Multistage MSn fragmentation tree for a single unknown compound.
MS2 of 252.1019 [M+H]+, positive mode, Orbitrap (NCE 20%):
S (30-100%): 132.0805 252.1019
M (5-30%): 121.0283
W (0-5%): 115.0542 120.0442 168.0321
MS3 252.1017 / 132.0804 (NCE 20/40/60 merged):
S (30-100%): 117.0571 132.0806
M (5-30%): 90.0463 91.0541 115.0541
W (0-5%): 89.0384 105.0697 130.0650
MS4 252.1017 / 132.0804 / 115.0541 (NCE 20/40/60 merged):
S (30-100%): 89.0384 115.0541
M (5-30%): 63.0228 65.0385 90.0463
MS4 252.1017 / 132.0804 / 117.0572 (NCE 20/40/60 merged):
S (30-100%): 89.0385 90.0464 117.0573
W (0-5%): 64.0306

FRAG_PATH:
C16H14NO2+, minus C7H4O2 gives C9H10N+, minus H3N gives C9H7+
C16H14NO2+, minus C7H4O2 gives C9H10N+, minus CH3 gives C8H7N+
Suggest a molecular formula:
C16H13NO2
Report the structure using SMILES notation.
c1cccc2c1C1N=C(c3ccccc3O)OC1C2
